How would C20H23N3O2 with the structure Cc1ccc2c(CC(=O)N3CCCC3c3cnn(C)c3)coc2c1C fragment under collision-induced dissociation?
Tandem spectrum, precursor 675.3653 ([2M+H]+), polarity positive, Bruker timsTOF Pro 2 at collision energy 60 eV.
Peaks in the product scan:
strong (>30%): 70.065 [C4H8N+] 135.092 [C8H11N2+]
medium (5-30%): 152.119 [C8H14N3+] 159.082 [C11H11O+] 187.075 [C12H11O2+] 256.133 [C16H18NO2+]
weak (<5%): 178.097 [C9H12N3O+]
